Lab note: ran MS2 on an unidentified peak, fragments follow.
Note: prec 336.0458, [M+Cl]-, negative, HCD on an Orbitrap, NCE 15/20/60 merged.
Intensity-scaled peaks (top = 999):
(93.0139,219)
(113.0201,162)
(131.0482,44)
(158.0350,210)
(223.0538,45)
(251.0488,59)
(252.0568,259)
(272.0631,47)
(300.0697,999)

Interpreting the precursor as [M+Cl]- gives M = 336.0458 - 34.9694, i.e. 301.0764 Da.
23 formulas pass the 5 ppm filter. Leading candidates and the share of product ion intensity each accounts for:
C7H17FN5O3PS -3.2 ppm, 81%
C14H9F2N5O -3.7 ppm, 100%
C6H11ClF3N9 -4.7 ppm, 89%
Final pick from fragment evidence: C14H9F2N5O, at -3.7 ppm, RDBE 12.
Here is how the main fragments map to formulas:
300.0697 C14H8F2N5O-, loss of hydrogen chloride (ClH)
113.0201 C6H3F2-, loss of C8H6ClN5O
93.0139 C6H2F-, loss of C8H7ClFN5O
Annotated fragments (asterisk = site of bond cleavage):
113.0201 *c1ccc(F)cc1F
The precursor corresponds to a C14H9F2N5O species with structure Fc1ccc(C(=O)Nc2ccc(-n3cnnn3)cc2)c(F)c1.
